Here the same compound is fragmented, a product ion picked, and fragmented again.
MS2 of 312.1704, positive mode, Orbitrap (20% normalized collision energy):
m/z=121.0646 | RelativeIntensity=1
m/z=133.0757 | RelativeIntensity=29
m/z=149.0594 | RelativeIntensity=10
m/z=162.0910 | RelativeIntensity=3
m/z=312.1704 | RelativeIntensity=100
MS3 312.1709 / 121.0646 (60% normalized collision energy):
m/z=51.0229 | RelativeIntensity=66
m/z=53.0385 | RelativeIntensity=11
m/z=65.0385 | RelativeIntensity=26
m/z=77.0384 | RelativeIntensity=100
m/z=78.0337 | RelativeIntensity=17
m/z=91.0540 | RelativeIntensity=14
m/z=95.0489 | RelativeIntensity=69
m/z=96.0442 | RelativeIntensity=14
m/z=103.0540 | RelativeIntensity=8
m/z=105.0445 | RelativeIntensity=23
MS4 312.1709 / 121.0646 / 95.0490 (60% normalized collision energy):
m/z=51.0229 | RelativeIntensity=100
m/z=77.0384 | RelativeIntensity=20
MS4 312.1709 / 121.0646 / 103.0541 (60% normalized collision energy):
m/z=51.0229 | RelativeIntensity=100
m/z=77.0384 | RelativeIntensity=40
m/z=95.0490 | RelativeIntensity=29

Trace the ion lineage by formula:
C18H22N3O2+, minus C10H13N3O gives C8H9O+, minus C2H2 gives C6H7O+
C18H22N3O2+, minus C10H13N3O gives C8H9O+, minus H2O gives C8H7+
adduct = [M+H]+
formula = C18H21N3O2
smiles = CCOc1ccccc1C(=O)N(C)C1CN(c2ccccn2)C1
